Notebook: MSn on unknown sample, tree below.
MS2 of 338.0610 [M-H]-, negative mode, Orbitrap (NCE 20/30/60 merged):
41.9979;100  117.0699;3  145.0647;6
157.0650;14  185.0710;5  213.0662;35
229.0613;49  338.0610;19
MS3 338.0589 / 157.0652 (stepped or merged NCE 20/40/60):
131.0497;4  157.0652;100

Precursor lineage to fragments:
C17H12N3O3S-, minus C6H3N3O2S gives C11H9O-
Q: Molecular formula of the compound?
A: C17H13N3O3S
Q: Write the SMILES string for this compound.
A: o1c(C(=O)Nc2nonc2-c2cccs2)c(C)c2ccc(C)cc12
